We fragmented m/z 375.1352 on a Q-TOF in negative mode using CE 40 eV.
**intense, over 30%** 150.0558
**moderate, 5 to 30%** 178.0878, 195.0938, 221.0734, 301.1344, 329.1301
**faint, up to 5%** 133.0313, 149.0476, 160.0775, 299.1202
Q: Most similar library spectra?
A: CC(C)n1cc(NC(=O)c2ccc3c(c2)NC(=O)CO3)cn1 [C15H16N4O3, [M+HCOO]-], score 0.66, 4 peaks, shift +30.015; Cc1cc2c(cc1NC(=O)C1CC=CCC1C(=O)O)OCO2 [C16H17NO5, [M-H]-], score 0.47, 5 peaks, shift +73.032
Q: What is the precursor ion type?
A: [M+HCOO]-
Q: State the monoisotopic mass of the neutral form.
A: 330.1380
Q: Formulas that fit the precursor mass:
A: C11H27N2O5PS (-2.5 ppm), C18H19FN2O3 (-2.9 ppm), C10H24Cl2N6O2 (+9.7 ppm); 59 CHNOPSFCl formulas within 10 ppm
Q: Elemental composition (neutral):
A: C18H19FN2O3
Q: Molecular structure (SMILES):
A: CC(C(=O)NCc1ccc(F)cc1)N1C(=O)C2CC=CCC2C1=O
